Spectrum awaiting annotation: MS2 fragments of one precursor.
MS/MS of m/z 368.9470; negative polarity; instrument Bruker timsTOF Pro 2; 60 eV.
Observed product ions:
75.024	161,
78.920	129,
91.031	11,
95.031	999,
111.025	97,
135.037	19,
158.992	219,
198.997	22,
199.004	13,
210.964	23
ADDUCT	[M-H]-
NEUTRAL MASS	369.9535
PRECURSOR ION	C12H7BrFN4O2S-
FRAGMENTS	158.992 C6H4FO2S-, 95.031 C6H4F-, 78.920 Br-, 75.024 C6H3-
FORMULA	C12H8BrFN4O2S
RDBE	10
GROUPS	aniline nitrogen, sulfonamide, benzene ring, pyridine, aryl fluoride, aryl bromide
SMILES	c1cc(F)cc(S(=O)(=O)Nc2nc3ccc(Br)cn3n2)c1
